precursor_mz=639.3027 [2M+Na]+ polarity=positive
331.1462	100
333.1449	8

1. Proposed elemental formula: C16H24N2O2S
2. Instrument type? Bruker timsTOF Pro 2
3. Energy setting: 40 eV
4. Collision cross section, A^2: 261.4
